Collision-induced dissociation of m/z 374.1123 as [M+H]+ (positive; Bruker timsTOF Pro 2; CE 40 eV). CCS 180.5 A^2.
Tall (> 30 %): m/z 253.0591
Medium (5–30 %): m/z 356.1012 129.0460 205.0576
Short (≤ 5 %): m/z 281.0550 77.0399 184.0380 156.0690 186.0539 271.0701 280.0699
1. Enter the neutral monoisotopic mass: 373.1038
2. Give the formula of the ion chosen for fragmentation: C19H15F3N3O2+
3. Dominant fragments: 356.1012 C19H13F3N3O+, 253.0591 C12H8F3N2O+, 205.0576 C11H7F2N2+
4. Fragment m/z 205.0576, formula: C11H7F2N2+
5. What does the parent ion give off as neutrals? H2O (water) to 356.1012
6. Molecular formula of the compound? C19H14F3N3O2
7. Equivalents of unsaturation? 13
8. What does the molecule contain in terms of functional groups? amide, benzene ring, trifluoromethyl
9. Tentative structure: Cc1cc(=O)c(C(=O)Nc2ccccc2)nn1-c1ccccc1C(F)(F)F
